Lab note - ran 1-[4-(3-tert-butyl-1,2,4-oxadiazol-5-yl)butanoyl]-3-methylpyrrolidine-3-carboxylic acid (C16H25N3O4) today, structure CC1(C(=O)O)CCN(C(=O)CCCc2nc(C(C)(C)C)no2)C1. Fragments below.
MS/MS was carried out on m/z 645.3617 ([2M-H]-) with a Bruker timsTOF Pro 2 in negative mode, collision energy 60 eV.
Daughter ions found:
126.0922:6[C7H12NO-] 128.0708:100[C6H10NO2-] 151.0888:3[C8H11N2O-] 278.1780:6 278.1872:4[C15H24N3O2-] 322.1764:94[C16H24N3O4-]
CCS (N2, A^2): 260.9
